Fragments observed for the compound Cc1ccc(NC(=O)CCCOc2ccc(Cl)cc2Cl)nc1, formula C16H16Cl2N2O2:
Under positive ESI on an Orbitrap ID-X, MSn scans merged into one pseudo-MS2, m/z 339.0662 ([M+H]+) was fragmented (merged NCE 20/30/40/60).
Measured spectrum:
65.038  68
69.033  5 C4H5O+
92.049  25 C6H6N+
108.068  7 C6H8N2+
109.076  100 C6H9N2+
110.060  36
135.055  14 C7H7N2O+
145.076  3 C9H9N2+
146.084  6 C9H10N2+
150.079  2 C8H10N2O+
159.092  12 C10H11N2+
160.099  2 C10H12N2+
177.102  46 C10H13N2O+
321.055  20 C16H15Cl2N2O+
339.066  76 C16H17Cl2N2O2+
